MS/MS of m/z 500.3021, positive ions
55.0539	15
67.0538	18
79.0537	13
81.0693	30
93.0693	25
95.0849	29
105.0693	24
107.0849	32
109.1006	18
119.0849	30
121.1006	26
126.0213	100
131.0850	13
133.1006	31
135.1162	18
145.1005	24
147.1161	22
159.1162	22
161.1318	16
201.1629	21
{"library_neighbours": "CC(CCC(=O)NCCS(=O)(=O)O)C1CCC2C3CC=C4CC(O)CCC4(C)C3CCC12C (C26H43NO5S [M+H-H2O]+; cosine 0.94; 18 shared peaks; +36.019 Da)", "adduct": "[M+H]+", "candidate_formulas": "C30H37N5O2 (+0.2 ppm), C21H43ClFN5O5 (+2.3 ppm), C18H40F2N9O3P (-2.3 ppm), C26H45NO6S (-3.9 ppm); 51 CHNOPSFCl formulas within 5 ppm", "formula": "C26H45NO6S", "fragments": "133.1006 C10H13+, 126.0213 C2H8NO3S+, 121.1006 C9H13+, 119.0849 C9H11+, 107.0849 C8H11+, 95.0849 C7H11+, 93.0693 C7H9+, 81.0693 C6H9+", "class": "Steroids and steroid derivatives / Bile acids, alcohols and derivatives", "np_class": "Terpenoids / Steroids / Cholane steroids", "smiles": "CC(CCC(=O)NCCS(=O)(=O)O)C1CCC2C3C(O)CC4CC(O)CCC4(C)C3CCC12C", "main_family": "Hominidae", "instrument": "Orbitrap ID-X", "collision_energy": "60% (normalized)"}
